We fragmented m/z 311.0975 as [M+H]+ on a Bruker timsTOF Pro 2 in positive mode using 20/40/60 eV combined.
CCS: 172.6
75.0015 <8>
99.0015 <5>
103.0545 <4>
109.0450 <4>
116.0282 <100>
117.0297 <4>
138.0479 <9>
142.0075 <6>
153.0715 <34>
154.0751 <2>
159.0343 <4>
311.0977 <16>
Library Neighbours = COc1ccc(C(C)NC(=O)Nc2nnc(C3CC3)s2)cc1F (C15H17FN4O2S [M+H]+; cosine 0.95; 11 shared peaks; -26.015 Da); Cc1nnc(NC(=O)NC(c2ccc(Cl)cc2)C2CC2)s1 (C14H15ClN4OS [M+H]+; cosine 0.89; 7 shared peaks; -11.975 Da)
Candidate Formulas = C13H15FN4O2S (+0.8 ppm), C16H14N4OS (+4.5 ppm), C12H19FO6S (+5.1 ppm); 59 CHNOPSFCl formulas within 10 ppm
Formula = C13H15FN4O2S
Precursor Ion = C13H16FN4O2S+
Diagnostic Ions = 109.0450 = fluorobenzyl
Smiles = c1(C(C)NC(=O)Nc2nnc(C)s2)ccc(OC)c(F)c1
